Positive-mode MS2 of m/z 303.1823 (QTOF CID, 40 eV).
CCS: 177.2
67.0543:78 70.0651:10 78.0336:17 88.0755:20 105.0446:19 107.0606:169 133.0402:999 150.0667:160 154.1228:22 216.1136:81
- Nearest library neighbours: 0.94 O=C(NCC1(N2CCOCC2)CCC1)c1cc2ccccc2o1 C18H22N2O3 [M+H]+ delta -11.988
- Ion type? [M+H]+
- What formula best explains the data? C16H22N4O2
- Identify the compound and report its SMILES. Cn1c(C#N)ccc1C(=O)NC1CCCC1N1CCC(O)C1
